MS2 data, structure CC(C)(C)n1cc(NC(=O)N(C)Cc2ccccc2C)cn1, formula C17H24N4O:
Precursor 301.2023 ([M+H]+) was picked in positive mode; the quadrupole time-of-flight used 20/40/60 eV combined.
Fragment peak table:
Minor (≤ 5 %)	301.2032 [C17H25N4O+] 103.0550 [C8H7+] 153.0779 [C6H9N4O+] 82.0410 [C3H4N3+]
Moderate (5–30 %)	136.1128 [C9H14N+] 77.0396 [C6H5+] 79.0553 [C6H7+]
Major (> 30 %)	245.1408 [C13H17N4O+] 105.0705 [C8H9+] 110.0356 [C4H4N3O+]
